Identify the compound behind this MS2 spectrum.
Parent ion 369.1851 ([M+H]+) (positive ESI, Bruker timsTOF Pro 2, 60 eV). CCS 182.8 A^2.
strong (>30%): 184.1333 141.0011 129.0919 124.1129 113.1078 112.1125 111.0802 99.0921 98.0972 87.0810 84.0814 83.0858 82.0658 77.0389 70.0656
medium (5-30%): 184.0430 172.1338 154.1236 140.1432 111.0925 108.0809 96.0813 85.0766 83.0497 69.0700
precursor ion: C18H29N2O4S+
fragments: 99.0921 C5H11N2+, 83.0858 C6H11+, 77.0389 C6H5+
diagnostic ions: 77.0389 = phenyl
formula: C18H28N2O4S
rdbe: 6
name: 5-[4-(benzenesulfonyl)-1,4-diazepan-1-yl]-3,3-dimethylpentanoic acid
smiles: C(=O)(O)CC(C)(C)CCN1CCCN(S(=O)(=O)c2ccccc2)CC1
